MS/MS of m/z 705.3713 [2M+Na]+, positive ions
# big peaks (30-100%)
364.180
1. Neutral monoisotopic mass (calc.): 341.1903
2. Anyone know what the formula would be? C20H24FN3O
3. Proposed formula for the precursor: C40H48F2N6NaO2+
4. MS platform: Bruker timsTOF Pro 2
5. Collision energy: 20/40/60 eV combined
6. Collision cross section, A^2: 277.2
